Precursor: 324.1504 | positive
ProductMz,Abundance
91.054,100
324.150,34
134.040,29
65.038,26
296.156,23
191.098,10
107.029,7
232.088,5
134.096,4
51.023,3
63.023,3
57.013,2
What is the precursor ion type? [M+H]+. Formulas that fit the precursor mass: C12H26N3O3PS (-0.4 ppm), C19H18FN3O (-0.8 ppm), C22H17N3 (+2.7 ppm), C15H27Cl2NO2 (+3.8 ppm); 19 CHNOPSFCl formulas within 5 ppm. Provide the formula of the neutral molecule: C19H18FN3O. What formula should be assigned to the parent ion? C19H19FN3O+. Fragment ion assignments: 296.156 C18H19FN3+, 191.098 C11H12FN2+, 134.040 C8H5FN+, 107.029 C7H4F+, 91.054 C7H7+. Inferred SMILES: N#Cc1ccc(CN2CCN(Cc3ccccc3)C(=O)C2)c(F)c1. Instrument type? Orbitrap ID-X, MSn scans merged into one pseudo-MS2. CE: NCE 15/20/30/40/60 merged.
